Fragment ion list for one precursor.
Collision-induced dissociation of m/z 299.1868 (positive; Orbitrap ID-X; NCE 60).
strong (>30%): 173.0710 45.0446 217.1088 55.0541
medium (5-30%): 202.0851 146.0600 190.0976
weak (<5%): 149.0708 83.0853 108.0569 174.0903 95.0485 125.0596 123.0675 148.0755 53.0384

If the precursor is [M+H]+, then M = 299.1868 - 1.0073 = 298.1795 Da.
Mass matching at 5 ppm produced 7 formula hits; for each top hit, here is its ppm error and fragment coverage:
C9H24ClFN8 -0.4 ppm, 85%
C17H22N4O +0.5 ppm, 98%
C9H26N6O3S +2.7 ppm, 31%
C14H23FN4O2 -3.3 ppm, 36%
C12H22F4N4 +4.9 ppm, 33%
We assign C17H22N4O, which fits the MS/MS peaks best (+0.5 ppm; RDBE = 9).
With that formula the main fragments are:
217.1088 C11H13N4O+, loss of C6H10
202.0851 C10H10N4O+, loss of C7H13
108.0569 C7H8O+, loss of C10H15N4
83.0853 C6H11+, loss of C11H12N4O
55.0541 C4H7+, loss of C13H16N4O
Substructure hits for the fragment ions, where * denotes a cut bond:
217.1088 *Nc1cc(Nc2ccc(OC)cc2)ncn1
202.0851 *Nc1cc(Nc2ccc(O*)cc2)ncn1
108.0569 *c1ccc(OC)cc1
83.0853 *C1CCCCC1
This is VUT-MK142 (C17H22N4O): c1c(Nc2ccc(OC)cc2)ncnc1NC1CCCCC1
